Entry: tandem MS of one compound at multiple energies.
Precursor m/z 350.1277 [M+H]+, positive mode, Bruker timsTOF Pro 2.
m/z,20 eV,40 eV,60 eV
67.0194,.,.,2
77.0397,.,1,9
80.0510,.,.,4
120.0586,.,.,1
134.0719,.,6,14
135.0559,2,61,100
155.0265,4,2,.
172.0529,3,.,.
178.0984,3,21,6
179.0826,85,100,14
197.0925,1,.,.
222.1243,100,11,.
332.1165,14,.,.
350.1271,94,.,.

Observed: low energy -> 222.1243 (C11H16N3O2+) base peak; high energy -> 135.0559 (C7H7N2O+) base peak.
What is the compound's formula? C17H20ClN3O3
Give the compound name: rac-(5R,7S)-N-[2-(2-chlorophenoxy)ethyl]-5,7-dimethyl-1H,4H,5H,7H-pyrano[3,4-c]pyrazole-3-carboxamide
Q: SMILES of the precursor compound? CC1Cc2c(C(=O)NCCOc3ccccc3Cl)n[nH]c2C(C)O1
